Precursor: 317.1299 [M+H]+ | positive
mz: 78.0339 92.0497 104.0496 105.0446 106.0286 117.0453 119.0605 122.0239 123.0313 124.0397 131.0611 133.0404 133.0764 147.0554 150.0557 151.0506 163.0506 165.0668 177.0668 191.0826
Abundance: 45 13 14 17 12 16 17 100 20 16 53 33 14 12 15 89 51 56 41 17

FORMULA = C17H17FN2O3
FRAGMENTS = 163.0506 C8H7N2O2+, 151.0506 C7H7N2O2+, 122.0239 C6H4NO2+
RDBE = 10
NAME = 6-[4-(3-fluorophenoxy)piperidin-1-yl]pyridine-3-carboxylic acid
SMILES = O=C(O)c1ccc(N2CCC(Oc3cccc(F)c3)CC2)nc1
INSTRUMENT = Bruker timsTOF Pro 2
COLLISION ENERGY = 60 eV
CCS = 178.3
